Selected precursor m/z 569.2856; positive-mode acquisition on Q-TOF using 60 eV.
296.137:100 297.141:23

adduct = [2M+Na]+
neutral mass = 273.1477
formula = C15H19N3O2
precursor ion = C30H38N6NaO4+
